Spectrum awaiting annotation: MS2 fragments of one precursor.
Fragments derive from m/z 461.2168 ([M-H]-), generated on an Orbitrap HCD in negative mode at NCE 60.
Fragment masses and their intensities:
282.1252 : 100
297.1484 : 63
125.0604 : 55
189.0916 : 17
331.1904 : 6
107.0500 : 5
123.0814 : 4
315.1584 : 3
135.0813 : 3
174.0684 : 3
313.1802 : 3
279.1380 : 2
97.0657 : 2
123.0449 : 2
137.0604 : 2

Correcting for [M-H]-, the parent compound comes out at 461.2168 + 1.0073 = 462.2241 Da.
With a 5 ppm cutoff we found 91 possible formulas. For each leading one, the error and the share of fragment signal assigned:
C26H35FO4S +0.1 ppm, 100%
C18H31FN6O7 +0.5 ppm, 100%
C25H34O8 -2.8 ppm, 100%
Parsimony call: C25H34O8 (-2.8 ppm, RDBE 9) beats C26H35FO4S, which covers the fragments equally but needs more heteroatom kinds.
Candidate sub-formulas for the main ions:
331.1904 C20H27O4-, loss of C5H6O4
297.1484 C19H21O3-, loss of C6H12O5
282.1252 C18H18O3-, loss of C7H15O5
189.0916 C12H13O2-, loss of C13H20O6
125.0604 C7H9O2-, loss of C18H24O6
Here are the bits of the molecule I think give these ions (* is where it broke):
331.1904 *C(=O)C1(O)CCC2C3CCC4=CC(=O)CCC4(C)C3C(O)CC21C
189.0916 *C(O)C1C(*)CCC2=CC(=O)CCC21C
Into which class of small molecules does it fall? Steroids and steroid derivatives / Pregnane steroids
Solution: hydrocortisone hemisuccinate (C25H34O8), SMILES CC12CCC(=O)C=C1CCC1C2C(O)CC2(C)C1CCC2(O)C(=O)COC(=O)CCC(=O)O.
